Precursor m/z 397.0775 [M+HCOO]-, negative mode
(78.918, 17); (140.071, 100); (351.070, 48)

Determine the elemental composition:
C16H21BrN2O2
What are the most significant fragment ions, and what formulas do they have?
351.070 C16H20BrN2O2-, 140.071 C7H10NO2-, 78.918 Br-
Structure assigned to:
3-[(1R,2S)-2-(4-bromophenyl)cyclopropyl]-1-[(1S,2S)-2-hydroxycyclohexyl]urea
Structure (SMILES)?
O=C(NC1CCCCC1O)NC1CC1c1ccc(Br)cc1
Instrument:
Bruker timsTOF Pro 2
Collision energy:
stepped 20/40/60 eV
CCS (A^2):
194.0
